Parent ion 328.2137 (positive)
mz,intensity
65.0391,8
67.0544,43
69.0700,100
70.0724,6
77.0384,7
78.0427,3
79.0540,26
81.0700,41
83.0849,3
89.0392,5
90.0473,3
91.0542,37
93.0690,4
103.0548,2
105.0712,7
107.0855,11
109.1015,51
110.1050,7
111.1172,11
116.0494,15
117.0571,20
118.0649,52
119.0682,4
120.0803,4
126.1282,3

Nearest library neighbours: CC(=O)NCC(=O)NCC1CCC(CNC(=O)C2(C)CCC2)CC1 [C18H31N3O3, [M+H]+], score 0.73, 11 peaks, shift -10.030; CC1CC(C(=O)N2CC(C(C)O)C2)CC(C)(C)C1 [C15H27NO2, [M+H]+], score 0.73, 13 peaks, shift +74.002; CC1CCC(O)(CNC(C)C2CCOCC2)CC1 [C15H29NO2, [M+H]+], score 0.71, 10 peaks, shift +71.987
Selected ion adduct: [M+H]+
Deduce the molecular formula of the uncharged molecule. C18H25N5O
Formula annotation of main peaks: 118.0649 C8H8N+; 109.1015 C8H13+; 69.0700 C5H9+
Which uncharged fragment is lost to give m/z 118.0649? C10H18N4O
Resolved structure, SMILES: Cc1ccccc1-c1nnn(CC(=O)NC2CCCC(C)C2C)n1
Instrument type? Bruker timsTOF Pro 2
Collision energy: 60 eV
Collision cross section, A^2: 189.4
